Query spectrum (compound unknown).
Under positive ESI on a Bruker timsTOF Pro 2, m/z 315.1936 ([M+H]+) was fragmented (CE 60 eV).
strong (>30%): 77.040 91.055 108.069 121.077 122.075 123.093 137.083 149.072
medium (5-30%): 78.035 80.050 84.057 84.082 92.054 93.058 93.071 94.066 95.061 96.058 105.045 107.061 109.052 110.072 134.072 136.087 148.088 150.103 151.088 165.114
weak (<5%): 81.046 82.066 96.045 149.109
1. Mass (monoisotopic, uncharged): 314.1855
2. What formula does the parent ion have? C16H23N6O+
3. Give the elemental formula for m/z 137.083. C6H9N4+
4. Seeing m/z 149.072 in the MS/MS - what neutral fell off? C8H14N4
5. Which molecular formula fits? C16H22N6O
6. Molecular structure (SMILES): c1(C)cc(C(=O)N2CCCCC2c2n[nH]c(C)n2)c(CC)nn1
